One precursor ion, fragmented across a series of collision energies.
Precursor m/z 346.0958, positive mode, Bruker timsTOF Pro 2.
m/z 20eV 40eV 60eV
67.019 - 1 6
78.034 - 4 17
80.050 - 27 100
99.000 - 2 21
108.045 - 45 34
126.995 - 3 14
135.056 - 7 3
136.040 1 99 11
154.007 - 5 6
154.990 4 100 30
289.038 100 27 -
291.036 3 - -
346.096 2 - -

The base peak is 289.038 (C14H10ClN2O3+) when the collision energy is low and 80.050 (C5H6N+) when it is high.
1. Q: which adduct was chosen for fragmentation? [M+H]+
2. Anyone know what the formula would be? C17H16ClN3O3
3. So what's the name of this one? N-[3-chloro-4-(cyclopropylcarbamoyl)phenyl]-1-methyl-2-oxo-1,2-dihydropyridine-4-carboxamide
4. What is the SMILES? Cn1ccc(C(=O)Nc2ccc(C(=O)NC3CC3)c(Cl)c2)cc1=O
